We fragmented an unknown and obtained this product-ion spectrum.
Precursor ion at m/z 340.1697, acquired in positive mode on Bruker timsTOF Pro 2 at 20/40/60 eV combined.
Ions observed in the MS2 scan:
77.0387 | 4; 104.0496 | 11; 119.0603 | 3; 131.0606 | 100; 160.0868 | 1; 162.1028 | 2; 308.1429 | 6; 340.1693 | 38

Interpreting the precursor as [M+H]+ gives M = 340.1697 - 1.0073, i.e. 339.1624 Da.
My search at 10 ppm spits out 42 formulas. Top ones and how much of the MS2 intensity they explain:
C14H19F2N7O +1.5 ppm, 100%
C16H25N3O3S +2.2 ppm, 100%
C18H26ClNO3 +6.8 ppm, 100%
C17H26NO4P +7.3 ppm, 100%
C13H21N7O4 -9.1 ppm, 100%
Candidates C16H25N3O3S and C13H21N7O4 share identical fragment coverage; final call C16H25N3O3S (+2.2 ppm, RDBE 6).
Taking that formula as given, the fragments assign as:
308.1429 C15H22N3O2S+, loss of methanol (CH4O)
131.0606 C8H7N2+, loss of C8H19NO3S
77.0387 C6H5+, loss of C10H21N3O3S; phenyl
Correct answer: COC(CC(C)C)CS(=O)(=O)N(C)Cc1nc2ccccc2[nH]1 with formula C16H25N3O3S
